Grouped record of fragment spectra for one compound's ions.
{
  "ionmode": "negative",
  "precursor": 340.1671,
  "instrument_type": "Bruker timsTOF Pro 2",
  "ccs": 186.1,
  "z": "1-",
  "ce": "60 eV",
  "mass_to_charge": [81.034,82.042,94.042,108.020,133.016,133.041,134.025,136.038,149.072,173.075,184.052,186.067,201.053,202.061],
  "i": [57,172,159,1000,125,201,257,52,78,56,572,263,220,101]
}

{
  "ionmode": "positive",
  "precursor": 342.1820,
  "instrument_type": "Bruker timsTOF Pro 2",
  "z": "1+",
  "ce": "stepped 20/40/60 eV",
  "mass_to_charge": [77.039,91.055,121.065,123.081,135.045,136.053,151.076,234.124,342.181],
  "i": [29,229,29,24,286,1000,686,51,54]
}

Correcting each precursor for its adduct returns 341.1744 from 340.1671 as [M-H]-; 341.1747 from 342.1820 as [M+H]+.
{"formula": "C19H23N3O3", "fragments": "from the [M-H]- precursor, 186.067 C10H8N3O-, 133.041 C7H5N2O-, 108.020 C4H2N3O-, 94.042 C4H4N3-, 82.042 C3H4N3-", "smiles": "COc1cccc(Cn2nccc2NC(=O)CC2C=CCC2)c1OC"}
